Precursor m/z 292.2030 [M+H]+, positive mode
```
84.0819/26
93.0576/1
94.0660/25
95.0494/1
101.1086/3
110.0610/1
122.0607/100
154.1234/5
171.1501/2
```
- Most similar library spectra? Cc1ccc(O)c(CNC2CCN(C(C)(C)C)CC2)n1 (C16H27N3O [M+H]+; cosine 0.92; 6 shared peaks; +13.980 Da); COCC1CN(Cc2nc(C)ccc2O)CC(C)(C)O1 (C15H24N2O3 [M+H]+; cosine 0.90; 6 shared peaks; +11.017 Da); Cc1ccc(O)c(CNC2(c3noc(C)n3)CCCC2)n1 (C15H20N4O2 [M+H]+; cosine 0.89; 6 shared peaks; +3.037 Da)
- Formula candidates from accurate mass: C14H30NO3P (-2.1 ppm), C16H25N3O2 (+3.6 ppm), C11H23F2N7 (-8.8 ppm), C9H22FN9O (+8.9 ppm); 9 CHNOPSFCl formulas within 10 ppm
- What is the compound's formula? C16H25N3O2
- Which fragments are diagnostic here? 84.0819 = tetrahydropyridinium (piperidine type)
- Best-matching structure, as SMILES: Cc1ccc(O)c(CNC2CCN(C(=O)C(C)C)CC2)n1
- Compound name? 1-(4-{[(3-hydroxy-6-methylpyridin-2-yl)methyl]amino}piperidin-1-yl)-2-methylpropan-1-one
- Which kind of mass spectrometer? Bruker timsTOF Pro 2
- Collision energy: 40 eV
